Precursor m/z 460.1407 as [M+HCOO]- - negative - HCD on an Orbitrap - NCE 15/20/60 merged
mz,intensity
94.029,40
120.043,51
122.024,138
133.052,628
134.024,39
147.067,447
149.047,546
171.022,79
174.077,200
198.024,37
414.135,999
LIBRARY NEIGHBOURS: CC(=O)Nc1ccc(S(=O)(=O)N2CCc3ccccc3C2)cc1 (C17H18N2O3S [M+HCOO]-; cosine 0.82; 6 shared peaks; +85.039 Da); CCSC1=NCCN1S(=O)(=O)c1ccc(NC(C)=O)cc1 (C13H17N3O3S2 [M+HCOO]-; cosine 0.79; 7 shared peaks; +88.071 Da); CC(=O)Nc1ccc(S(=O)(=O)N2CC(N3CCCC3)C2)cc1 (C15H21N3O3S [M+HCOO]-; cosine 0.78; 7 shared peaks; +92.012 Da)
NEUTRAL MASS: 415.1427
FORMULA: C18H21N7O3S
FRAGMENTS: 414.135 C18H20N7O3S-, 198.024 C8H8NO3S-, 133.052 C6H5N4-, 120.043 C5H4N4-
RDBE: 12
SMILES: CC(=O)Nc1ccc(S(=O)(=O)N2CCN(c3cnn4c(C)nnc4c3)CC2)cc1
NAME: N-{4-[(4-{3-METHYL-[1,2,4]TRIAZOLO[4,3-B]PYRIDAZIN-7-YL}PIPERAZIN-1-YL)SULFONYL]PHENYL}ACETAMIDE
